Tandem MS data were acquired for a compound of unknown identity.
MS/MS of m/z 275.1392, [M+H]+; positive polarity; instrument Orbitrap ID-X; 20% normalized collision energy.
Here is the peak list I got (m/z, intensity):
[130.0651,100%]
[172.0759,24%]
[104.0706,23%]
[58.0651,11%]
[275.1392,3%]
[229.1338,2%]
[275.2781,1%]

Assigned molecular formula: C15H18N2O3. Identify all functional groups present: carboxylic acid; amide; benzene ring; indole. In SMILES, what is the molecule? N(C(=O)CCc1c[nH]c2ccccc12)C(CC)C(=O)O.
